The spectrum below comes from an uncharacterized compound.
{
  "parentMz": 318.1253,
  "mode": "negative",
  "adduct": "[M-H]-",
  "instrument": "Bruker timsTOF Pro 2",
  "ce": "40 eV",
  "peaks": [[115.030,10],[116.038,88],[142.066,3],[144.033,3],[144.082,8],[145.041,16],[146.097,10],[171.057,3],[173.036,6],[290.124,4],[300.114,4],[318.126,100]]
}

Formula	C19H17N3O2
Smiles	Cc1ccc2c(c1)N(C(=O)c1n[nH]c3ccccc3c1=O)CCC2
